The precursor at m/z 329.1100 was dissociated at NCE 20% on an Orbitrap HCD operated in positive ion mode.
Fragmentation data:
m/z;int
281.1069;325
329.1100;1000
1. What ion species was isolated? [M+H-H2O]+
2. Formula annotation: C13H22N4O3S2
3. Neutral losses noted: CH4S (methanethiol) to 281.1069
4. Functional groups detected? alcohol, sulfonamide, thioether
5. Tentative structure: CSCC(C)(O)CNc1ccc(S(=O)(=O)NCC2CC2)nn1
6. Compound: N-(cyclopropylmethyl)-6-{[2-hydroxy-2-methyl-3-(methylsulfanyl)propyl]amino}pyridazine-3-sulfonamide
